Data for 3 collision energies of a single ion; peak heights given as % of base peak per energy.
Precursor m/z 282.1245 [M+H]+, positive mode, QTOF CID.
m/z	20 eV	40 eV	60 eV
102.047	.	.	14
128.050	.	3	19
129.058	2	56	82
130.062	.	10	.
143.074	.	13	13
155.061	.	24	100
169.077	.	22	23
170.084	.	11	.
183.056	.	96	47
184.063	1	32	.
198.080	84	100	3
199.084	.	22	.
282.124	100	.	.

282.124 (C16H16N3O2+) is most intense at low collision energy but is overtaken by 155.061 (C10H7N2+) at high collision energy.
Peak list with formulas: 183.056 C11H7N2O+, 169.077 C11H9N2+, 155.061 C10H7N2+, 129.058 C9H7N+, 128.050 C9H6N+
Which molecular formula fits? C16H15N3O2
Q: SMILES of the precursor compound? o1nc(C)c(N(C)C(=O)c2cccc3ncccc23)c1C
